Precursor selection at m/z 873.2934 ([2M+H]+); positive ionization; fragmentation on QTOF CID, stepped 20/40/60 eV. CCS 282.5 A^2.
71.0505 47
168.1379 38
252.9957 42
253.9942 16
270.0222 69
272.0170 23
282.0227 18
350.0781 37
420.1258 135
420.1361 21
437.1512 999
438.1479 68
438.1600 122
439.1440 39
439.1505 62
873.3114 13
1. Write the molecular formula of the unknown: C21H26Cl2N4O2
2. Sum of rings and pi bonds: 10
3. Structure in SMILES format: Cc1cc(C(=O)N2CCC(C3OCCCC3N)CC2)nn1-c1ccc(Cl)cc1Cl
